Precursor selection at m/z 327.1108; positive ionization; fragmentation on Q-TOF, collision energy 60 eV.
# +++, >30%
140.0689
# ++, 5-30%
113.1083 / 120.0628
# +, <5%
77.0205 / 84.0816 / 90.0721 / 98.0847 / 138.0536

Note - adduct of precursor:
[M+H]+
Candidate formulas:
C11H17F3N4O2S (+3.3 ppm), C12H19FO9 (+6.8 ppm), C13H16ClFN6O (-7.0 ppm); 63 CHNOPSFCl formulas within 10 ppm
Give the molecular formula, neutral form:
C11H17F3N4O2S
Deduced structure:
CC(N1CCN(S(=O)(=O)c2ccnn2C)CC1)C(F)(F)F
